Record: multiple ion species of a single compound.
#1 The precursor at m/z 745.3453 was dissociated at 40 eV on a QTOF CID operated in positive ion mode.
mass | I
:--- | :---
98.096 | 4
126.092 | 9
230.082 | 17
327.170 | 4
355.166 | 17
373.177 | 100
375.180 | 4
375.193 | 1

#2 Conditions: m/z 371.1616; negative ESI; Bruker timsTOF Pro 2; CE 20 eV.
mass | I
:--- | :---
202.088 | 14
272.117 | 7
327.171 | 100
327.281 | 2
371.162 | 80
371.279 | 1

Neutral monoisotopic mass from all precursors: 372.1690 from 745.3453 as [2M+H]+, 372.1689 from 371.1616 as [M-H]-.
Q: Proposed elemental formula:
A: C20H24N2O5
Q: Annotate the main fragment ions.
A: from the [M-H]- precursor, 327.171 C19H23N2O3-; 272.117 C15H16N2O3-; 202.088 C12H12NO2-
Q: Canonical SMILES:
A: CCCCN1C(=O)c2ccc(C(=O)N3CC(C(=O)O)CCC3C)cc2C1=O
